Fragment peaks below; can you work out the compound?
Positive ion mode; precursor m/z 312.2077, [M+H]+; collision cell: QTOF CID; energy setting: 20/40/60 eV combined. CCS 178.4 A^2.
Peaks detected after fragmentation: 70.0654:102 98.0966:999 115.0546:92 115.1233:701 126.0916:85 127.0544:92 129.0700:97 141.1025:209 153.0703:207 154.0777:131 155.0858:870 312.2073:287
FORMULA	C19H25N3O
SMILES	CC(NC(=O)NC1CCCN(C)C1)c1cccc2ccccc12
NAME	3-(1-methylpiperidin-3-yl)-1-[1-(naphthalen-1-yl)ethyl]urea
